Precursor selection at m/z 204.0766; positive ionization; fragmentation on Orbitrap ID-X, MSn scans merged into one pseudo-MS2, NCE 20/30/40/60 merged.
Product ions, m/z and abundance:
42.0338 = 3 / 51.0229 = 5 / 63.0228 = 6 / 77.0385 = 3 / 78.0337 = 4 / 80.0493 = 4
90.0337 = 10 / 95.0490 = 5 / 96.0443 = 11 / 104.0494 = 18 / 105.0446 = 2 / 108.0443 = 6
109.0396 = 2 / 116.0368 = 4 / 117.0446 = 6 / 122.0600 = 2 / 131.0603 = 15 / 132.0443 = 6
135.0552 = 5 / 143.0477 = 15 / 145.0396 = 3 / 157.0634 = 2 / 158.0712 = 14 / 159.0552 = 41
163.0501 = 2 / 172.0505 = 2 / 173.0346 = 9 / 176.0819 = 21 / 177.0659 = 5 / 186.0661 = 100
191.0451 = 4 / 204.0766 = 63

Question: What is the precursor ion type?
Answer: [M+H]+
Question: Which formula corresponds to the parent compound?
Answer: C10H9N3O2
Question: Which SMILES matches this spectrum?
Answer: c1(C(=O)O)cccnc1-c1cnn(C)c1
